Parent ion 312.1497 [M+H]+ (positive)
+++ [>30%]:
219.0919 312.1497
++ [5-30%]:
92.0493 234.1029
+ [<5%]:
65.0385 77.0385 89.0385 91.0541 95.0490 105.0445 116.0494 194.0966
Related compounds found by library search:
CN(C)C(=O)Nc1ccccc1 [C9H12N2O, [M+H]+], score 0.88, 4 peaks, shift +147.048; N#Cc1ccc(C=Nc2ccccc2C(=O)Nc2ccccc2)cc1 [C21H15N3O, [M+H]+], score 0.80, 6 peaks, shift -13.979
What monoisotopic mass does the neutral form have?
311.1422
Empirical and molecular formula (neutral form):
C21H17N3
Anyone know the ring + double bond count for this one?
15
Please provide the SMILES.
Cc1ccc2nc(-c3ccccc3)nc(-c3ccc(N)cc3)c2c1
Instrument:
Orbitrap ID-X
Which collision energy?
60% (normalized)
